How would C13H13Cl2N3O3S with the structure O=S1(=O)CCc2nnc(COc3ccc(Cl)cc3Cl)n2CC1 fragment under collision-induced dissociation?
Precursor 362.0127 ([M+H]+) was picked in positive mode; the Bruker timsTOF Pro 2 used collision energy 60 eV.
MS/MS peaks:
LOW (0-5%):
78.034	95.061	97.064	134.072
MID (5-30%):
110.072 [C5H8N3+]	122.072 [C6H8N3+]
HIGH (30-100%):
136.088 [C7H10N3+]
CCS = 181.3
